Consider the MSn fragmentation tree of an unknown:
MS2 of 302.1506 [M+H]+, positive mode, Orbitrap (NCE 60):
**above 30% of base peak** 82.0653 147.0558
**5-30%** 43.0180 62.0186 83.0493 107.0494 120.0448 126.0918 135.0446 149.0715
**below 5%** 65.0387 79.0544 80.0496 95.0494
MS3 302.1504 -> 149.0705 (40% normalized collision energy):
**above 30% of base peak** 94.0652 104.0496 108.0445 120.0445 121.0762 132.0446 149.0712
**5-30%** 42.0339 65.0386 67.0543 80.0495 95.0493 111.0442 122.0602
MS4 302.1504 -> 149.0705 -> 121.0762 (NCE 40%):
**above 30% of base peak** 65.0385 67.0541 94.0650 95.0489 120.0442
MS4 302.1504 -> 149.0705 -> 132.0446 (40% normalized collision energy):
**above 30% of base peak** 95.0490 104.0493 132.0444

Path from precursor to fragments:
C16H20N3O3+ -(C8H11NO2)-> C8H9N2O+ -(CO)-> C7H9N2+
C16H20N3O3+ -(C8H11NO2)-> C8H9N2O+ -(H3N)-> C8H6NO+
Formula	C16H19N3O3
Smiles	c1ccc2c(c1)OCC(c1noc(CC3CCNCC3)n1)O2
